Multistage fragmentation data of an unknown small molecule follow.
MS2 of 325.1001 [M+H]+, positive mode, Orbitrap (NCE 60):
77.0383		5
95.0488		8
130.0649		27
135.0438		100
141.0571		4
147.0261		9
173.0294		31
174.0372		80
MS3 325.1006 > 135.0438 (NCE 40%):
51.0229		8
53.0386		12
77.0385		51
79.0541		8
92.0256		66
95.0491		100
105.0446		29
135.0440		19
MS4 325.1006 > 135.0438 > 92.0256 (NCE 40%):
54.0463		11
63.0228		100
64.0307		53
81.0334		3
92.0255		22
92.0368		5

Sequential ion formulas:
C18H17N2O2S+ -(C10H10N2S)-> C8H7O2+ -(C2H3O)-> C6H4O+
1. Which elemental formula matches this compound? C18H16N2O2S
2. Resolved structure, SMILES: COc1ccccc1C(=O)NCc1cccnc1-c1cccs1
